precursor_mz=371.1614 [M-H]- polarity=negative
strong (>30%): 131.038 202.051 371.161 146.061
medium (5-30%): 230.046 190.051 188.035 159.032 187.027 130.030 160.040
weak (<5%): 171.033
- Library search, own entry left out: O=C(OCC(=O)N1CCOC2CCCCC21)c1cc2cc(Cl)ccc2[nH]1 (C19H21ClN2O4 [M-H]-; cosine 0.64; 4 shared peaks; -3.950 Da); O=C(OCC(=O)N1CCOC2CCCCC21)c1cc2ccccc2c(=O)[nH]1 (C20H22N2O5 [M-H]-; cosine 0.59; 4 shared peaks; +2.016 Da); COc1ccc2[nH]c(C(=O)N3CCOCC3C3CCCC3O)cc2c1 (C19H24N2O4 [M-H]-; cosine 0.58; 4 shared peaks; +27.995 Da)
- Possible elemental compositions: C12H26ClFN6O4 (-0.4 ppm), C20H24N2O5 (+0.4 ppm), C11H23F3N8OS (+5.1 ppm), C8H21F5N8O3 (+8.1 ppm); 83 CHNOPSFCl formulas within 10 ppm
- Formula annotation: C20H24N2O5
- Report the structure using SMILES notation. COc1ccc2cc(C(=O)OCC(=O)N3CCOC4CCCCC43)[nH]c2c1
- Which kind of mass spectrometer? Bruker timsTOF Pro 2
- CE: stepped 20/40/60 eV
- Collision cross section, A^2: 190.9
